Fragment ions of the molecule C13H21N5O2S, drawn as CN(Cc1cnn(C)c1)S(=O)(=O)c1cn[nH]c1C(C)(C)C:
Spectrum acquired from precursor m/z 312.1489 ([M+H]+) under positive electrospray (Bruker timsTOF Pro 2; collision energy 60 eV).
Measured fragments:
[66.0341,4] | [68.0496,10] | [69.0451,3] | [70.0656,2] | [80.0495,5] | [81.0446,15] | [82.0520,10] | [83.0605,26] | [84.0807,2] | [93.0447,6] |
[95.0606,82] | [97.0762,13] | [107.0606,3] | [109.0764,10] | [110.0717,10] | [124.0875,100] | [139.0871,6] | [187.0546,4]
